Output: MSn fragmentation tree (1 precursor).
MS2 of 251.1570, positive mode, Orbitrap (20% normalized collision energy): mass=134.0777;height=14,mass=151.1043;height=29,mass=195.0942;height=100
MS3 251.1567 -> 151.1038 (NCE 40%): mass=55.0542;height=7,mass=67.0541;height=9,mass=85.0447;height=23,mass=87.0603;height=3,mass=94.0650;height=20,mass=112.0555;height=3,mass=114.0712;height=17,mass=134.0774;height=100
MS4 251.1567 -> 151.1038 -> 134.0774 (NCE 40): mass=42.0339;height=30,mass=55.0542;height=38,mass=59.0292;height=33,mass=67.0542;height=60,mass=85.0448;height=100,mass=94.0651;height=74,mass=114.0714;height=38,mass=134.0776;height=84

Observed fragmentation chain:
C11H21F2N2O2+ -(C5H8O2)-> C6H13F2N2+ -(H3N)-> C6H10F2N+
- Anyone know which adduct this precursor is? [M+H]+
- What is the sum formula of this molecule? C11H20F2N2O2
- Structure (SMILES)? C1(F)(F)CCC(CNC(=O)OC(C)(C)C)NC1
